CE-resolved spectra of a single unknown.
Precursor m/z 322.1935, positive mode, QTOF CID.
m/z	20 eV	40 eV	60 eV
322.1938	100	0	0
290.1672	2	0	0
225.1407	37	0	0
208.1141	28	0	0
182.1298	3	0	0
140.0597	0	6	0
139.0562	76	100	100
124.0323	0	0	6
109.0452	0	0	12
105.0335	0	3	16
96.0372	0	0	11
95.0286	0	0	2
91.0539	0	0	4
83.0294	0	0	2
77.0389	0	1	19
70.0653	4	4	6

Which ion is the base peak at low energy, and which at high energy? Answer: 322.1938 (C17H25FN3O2+) and 139.0562 (C8H8FO+), respectively.
Which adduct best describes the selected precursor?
[M+H]+
Annotate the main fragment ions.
225.1407 C12H18FN2O+, 208.1141 C12H15FNO+, 139.0562 C8H8FO+, 109.0452 C7H6F+, 105.0335 C7H5O+, 96.0372 C6H5F+, 77.0389 C6H5+
Give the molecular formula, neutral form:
C17H24FN3O2
Title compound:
1-[(3-fluoro-4-methoxyphenyl)methyl]-4-(pyrrolidine-2-carbonyl)piperazine
Predicted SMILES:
COc1ccc(CN2CCN(C(=O)C3CCCN3)CC2)cc1F
